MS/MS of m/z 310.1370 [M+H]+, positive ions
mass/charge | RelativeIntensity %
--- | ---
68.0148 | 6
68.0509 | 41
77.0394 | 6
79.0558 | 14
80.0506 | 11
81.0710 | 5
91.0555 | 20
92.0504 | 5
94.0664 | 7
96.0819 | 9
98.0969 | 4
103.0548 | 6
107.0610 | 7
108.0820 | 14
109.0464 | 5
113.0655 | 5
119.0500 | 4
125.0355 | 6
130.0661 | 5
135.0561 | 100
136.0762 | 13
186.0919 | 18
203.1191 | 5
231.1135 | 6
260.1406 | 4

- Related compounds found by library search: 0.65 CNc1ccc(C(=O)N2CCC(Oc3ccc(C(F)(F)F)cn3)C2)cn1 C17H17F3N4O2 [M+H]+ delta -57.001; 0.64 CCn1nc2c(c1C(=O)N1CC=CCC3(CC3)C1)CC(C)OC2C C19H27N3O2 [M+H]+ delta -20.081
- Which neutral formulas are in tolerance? C15H17F2N3O2 (+2.7 ppm), C10H18ClF2N7 (+5.5 ppm), C11H24N3O3PS (+6.9 ppm); 30 CHNOPSFCl formulas within 10 ppm
- Neutral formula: C15H17F2N3O2
- Deduced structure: O=C(c1cc(=O)[nH]c(C2CC2)n1)N1CCC2C(CC1)C2(F)F
- MS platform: Bruker timsTOF Pro 2
- Collision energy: 60 eV
- Collision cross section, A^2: 173.7
